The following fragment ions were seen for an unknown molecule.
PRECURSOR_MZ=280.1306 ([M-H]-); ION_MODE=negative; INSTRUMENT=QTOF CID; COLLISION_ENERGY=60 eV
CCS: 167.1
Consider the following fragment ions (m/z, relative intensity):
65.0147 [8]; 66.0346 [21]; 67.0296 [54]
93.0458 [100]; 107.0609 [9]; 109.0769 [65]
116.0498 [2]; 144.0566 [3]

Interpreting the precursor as [M-H]- gives M = 280.1306 + 1.0073, i.e. 281.1379 Da.
Elemental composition C13H19N3O4 (+1.1 ppm, RDBE 6), picked from 16 formulas within 10 ppm.
Subformula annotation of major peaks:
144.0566 C8H6N3-, loss of C5H12O4
109.0769 C6H9N2-, loss of C7H9NO4
107.0609 C6H7N2-, loss of C7H11NO4
93.0458 C5H5N2-, loss of C8H13NO4
67.0296 C3H3N2-, loss of C10H15NO4
66.0346 C4H4N-, loss of C9H14N2O4
65.0147 C3HN2-, loss of C10H17NO4
Confirmed: O=C(c1ccn(C(C)C)n1)N1CCOC(CC(=O)O)C1 (C13H19N3O4).
A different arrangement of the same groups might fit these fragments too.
